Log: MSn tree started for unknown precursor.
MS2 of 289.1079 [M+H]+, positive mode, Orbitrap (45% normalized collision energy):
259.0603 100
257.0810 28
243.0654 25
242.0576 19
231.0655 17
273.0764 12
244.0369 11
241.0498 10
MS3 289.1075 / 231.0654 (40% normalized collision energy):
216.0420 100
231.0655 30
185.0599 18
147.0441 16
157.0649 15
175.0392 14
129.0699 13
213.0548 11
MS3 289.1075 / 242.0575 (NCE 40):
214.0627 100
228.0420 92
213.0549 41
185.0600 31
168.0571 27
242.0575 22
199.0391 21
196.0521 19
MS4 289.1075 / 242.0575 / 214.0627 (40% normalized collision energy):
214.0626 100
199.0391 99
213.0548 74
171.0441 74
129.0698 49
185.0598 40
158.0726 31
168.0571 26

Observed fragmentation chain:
C16H17O5+, minus C3H6O gives C13H11O4+
C16H17O5+, minus C2H7O gives C14H10O4+, minus CO gives C13H10O3+
Q: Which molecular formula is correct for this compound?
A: C16H16O5
Q: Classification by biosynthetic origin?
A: Shikimates and Phenylpropanoids; Coumarins; Pyranocoumarins
Q: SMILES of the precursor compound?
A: COc1c2c(c(OC)c3oc(=O)ccc13)OC(C)(C)C=C2
Q: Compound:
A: Racemosin
